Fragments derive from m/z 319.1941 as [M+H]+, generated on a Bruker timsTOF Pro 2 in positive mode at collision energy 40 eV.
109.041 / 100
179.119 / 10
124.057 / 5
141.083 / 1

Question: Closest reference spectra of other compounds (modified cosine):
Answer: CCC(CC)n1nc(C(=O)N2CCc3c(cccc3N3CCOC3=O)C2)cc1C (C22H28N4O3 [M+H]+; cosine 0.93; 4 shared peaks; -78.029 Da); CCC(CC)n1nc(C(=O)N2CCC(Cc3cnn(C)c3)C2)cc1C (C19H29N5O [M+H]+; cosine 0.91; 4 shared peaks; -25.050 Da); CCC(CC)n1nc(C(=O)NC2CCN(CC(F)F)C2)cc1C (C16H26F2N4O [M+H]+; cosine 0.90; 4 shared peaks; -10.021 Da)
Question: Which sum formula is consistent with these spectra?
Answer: C17H23FN4O
Question: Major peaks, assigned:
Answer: 179.119 C10H15N2O+; 124.057 C7H7FN+; 109.041 C5H5N2O+
Question: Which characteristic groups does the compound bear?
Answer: amide; pyridine; pyrazole; aryl fluoride
Question: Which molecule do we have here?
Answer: N-[1-(3-fluoropyridin-2-yl)ethyl]-5-methyl-1-(pentan-3-yl)-1H-pyrazole-4-carboxamide
Question: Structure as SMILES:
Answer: CCC(CC)n1ncc(C(=O)NC(C)c2ncccc2F)c1C
